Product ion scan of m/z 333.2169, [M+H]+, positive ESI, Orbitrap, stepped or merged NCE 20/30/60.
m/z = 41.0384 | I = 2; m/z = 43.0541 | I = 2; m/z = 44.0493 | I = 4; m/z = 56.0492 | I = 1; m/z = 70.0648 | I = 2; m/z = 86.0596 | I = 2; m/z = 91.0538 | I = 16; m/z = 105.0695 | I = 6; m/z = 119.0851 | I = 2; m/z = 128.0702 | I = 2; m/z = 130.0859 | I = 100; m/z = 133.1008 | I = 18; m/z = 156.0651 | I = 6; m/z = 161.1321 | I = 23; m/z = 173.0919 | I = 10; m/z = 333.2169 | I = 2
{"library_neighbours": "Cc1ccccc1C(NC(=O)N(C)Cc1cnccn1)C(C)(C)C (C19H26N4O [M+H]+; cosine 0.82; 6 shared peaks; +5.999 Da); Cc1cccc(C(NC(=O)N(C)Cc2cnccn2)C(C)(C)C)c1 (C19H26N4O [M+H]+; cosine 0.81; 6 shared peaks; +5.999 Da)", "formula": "C19H28N2O3", "fragments": "173.0919 C7H13N2O3+; 161.1321 C12H17+; 133.1008 C10H13+; 130.0859 C6H12NO2+; 91.0538 C7H7+", "rdbe": "7", "smiles": "CCC(NC(=O)N1CC2COCC(C1)O2)c1ccc(C(C)C)cc1"}
